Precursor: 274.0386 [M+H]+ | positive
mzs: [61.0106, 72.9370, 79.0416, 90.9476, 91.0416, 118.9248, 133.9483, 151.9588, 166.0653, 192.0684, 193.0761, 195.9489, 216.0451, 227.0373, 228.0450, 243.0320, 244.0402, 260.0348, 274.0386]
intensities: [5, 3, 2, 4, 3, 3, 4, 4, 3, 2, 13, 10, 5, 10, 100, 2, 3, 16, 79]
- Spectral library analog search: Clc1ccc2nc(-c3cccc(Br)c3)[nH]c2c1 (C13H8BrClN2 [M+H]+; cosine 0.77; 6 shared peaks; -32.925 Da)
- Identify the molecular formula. C13H8ClN3O2
- Canonical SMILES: O=[N+]([O-])c1ccc2nc(-c3ccc(Cl)cc3)[nH]c2c1
- MS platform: Orbitrap ID-X
- CE: merged NCE 20/45/60
